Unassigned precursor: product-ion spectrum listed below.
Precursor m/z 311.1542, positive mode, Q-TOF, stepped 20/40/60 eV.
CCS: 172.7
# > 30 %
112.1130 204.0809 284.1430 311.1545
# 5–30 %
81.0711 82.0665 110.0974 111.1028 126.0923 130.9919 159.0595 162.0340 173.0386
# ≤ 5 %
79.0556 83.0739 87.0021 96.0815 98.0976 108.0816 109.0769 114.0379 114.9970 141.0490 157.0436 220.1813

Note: [M+H]+ assumed; M = 311.1542 - 1.0073 = 310.1469 Da.
Formula: C14H22N4O2S, +1.9 ppm, RDBE 6 (one of 30 candidates at 10 ppm).
Observed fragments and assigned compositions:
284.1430 C13H22N3O2S+, loss of hydrogen cyanide (CHN)
204.0809 C7H14N3O2S+, loss of C7H9N
159.0595 C6H11N2OS+, loss of C8H12N2O
157.0436 C6H9N2OS+, loss of C8H14N2O
130.9919 C3H3N2O2S+, loss of C11H20N2
112.1130 C7H14N+, loss of C7H9N3O2S
110.0974 C7H12N+, loss of C7H11N3O2S
82.0665 C5H8N+, loss of C9H15N3O2S
81.0711 C6H9+, loss of C8H14N4O2S
Proposed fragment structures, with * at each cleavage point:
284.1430 *C1(N(C)S(=O)(=O)c2cn(C(C)C)cn2)CCCCC1
204.0809 *N(C)S(=O)(=O)c1cn(C(C)C)cn1
130.9919 *n1cnc(S(*)(=O)=O)c1
112.1130 *N(C)C1(*)CCCCC1
Compound: N-(1-cyanocyclohexyl)-N-methyl-1-(propan-2-yl)-1H-imidazole-4-sulfonamide. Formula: C14H22N4O2S. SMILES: CC(C)n1cnc(S(=O)(=O)N(C)C2(C#N)CCCCC2)c1.
